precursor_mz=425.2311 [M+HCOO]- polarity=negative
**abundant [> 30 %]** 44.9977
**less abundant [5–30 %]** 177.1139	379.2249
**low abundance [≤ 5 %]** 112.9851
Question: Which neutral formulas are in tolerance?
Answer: C13H30ClFN10 (+0.4 ppm), C21H28N6O (+1.2 ppm), C17H33FN2O6 (+1.7 ppm); 22 CHNOPSFCl formulas within 5 ppm
Question: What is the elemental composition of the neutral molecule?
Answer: C21H28N6O
Question: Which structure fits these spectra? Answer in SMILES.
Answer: Cc1nccc(N2CCN(C(=O)NC3CCCN(c4ccccc4)C3)CC2)n1
Question: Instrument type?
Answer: Orbitrap ID-X
Question: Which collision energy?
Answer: 20% (normalized)
